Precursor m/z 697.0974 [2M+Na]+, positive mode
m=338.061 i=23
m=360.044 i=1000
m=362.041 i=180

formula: C16H16ClNO3S
instrument: Bruker timsTOF Pro 2
collision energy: 20 eV
ccs: 248.0
